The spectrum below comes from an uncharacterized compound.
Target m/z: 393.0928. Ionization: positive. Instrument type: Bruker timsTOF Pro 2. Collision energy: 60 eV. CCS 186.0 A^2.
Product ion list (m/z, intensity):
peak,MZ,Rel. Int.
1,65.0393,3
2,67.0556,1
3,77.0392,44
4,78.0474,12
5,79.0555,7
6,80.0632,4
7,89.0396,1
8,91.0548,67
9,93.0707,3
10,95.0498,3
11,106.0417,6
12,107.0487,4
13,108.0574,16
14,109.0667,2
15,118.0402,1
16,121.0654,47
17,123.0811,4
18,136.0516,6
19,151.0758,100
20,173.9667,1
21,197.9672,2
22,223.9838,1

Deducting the [M+H]+ adduct from the precursor gives 393.0928 - 1.0073 = 392.0855 Da.
Elemental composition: C17H21BrN4O2, +1.9 ppm, RDBE 9.
Fragment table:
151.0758 C9H11O2+, loss of C8H11BrN4
121.0654 C8H9O+, loss of C9H13BrN4O
108.0574 C5H6N3+, loss of C12H16BrNO2
91.0548 C7H7+, loss of C10H15BrN4O2; benzyl/tropylium
79.0555 C6H7+, loss of C11H15BrN4O2
78.0474 C6H6+, loss of C11H16BrN4O2
77.0392 C6H5+, loss of C11H17BrN4O2; phenyl
Putative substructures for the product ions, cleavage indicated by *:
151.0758 *Cc1cc(OC)cc(OC)c1
Output: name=5-bromo-N-{1-[(3,5-dimethoxyphenyl)methyl]pyrrolidin-3-yl}pyrimidin-4-amine; formula=C17H21BrN4O2; smiles=COc1cc(CN2CCC(Nc3ncncc3Br)C2)cc(OC)c1
